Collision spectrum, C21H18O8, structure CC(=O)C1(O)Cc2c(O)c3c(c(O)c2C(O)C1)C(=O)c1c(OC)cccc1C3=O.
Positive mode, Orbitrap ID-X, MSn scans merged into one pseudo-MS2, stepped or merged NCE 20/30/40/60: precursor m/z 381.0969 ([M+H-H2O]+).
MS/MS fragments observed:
363.086:28 (C21H15O6+)
348.062:9 (C20H12O6+)
321.076:100 (C19H13O5+)
306.052:48 (C18H10O5+)
289.050:6 (C18H9O4+)
233.044:38 (C12H9O5+)
218.021:13 (C11H6O5+)
173.023:15 (C10H5O3+)
135.043:8
134.036:10 (C8H6O2+)
78.046:6 (C6H6+)
